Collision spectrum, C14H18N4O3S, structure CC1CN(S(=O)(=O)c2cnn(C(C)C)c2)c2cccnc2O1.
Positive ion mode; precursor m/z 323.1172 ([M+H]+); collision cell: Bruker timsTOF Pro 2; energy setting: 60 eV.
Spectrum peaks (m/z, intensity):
67.042/9;80.050/17;94.029/29;95.037/100;108.045/7;109.053/14;120.045/6;121.040/14;122.061/5;130.991/4;133.076/4;149.071/8
CCS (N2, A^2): 174.1
